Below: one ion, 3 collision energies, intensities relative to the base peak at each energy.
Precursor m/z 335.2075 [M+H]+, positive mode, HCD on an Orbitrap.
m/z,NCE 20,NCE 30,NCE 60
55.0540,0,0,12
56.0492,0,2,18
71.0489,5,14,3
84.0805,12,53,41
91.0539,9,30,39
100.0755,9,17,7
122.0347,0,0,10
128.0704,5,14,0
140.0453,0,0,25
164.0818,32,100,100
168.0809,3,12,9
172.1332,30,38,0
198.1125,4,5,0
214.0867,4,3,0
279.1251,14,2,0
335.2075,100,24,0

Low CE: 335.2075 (C17H27N4O3+) most intense. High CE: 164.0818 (C8H10N3O+) most intense.
formula	C17H26N4O3
smiles	O=C(Nc1cc2n(n1)CCCC2)N1CCC(OC2CCOC2)CC1
